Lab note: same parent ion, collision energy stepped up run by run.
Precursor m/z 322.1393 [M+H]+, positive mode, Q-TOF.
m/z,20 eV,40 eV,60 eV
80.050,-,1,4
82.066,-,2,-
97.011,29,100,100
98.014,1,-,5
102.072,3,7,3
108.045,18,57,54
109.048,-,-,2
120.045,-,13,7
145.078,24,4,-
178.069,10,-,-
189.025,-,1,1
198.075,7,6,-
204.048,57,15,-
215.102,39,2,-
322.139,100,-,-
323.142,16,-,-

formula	C16H20FN3OS
smiles	Cc1[nH]ccc1C(=O)NCC1CC(F)CN1Cc1cccs1
